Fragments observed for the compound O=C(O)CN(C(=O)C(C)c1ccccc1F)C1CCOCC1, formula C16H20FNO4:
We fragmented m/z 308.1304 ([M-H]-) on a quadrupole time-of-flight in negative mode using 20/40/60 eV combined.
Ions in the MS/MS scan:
# W (≤ 5 %)
95.0299, 264.1400
# M (5–30 %)
160.0771, 244.1338, 308.1302
# S (> 30 %)
158.0823
